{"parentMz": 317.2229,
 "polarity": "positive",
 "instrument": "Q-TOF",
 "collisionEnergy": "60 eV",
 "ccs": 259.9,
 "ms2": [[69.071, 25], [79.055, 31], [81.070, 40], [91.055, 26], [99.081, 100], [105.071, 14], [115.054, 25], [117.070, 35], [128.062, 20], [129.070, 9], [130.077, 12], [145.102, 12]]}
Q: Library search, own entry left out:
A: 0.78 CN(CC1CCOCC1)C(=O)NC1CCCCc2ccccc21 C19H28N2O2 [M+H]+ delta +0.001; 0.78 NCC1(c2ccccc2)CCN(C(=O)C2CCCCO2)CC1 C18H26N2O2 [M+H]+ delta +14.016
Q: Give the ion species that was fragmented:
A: [M+H]+
Q: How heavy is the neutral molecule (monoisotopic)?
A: 316.2151
Q: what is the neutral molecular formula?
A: C19H28N2O2
Q: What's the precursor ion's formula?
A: C19H29N2O2+
Q: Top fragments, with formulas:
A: 128.062 C10H8+, 117.070 C9H9+, 115.054 C9H7+, 99.081 C6H11O+, 91.055 C7H7+, 81.070 C6H9+, 79.055 C6H7+, 69.071 C5H9+
Q: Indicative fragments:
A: 91.055 = benzyl/tropylium
Q: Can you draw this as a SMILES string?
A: CN(CC1CCOCC1)C(=O)NCCC1Cc2ccccc2C1
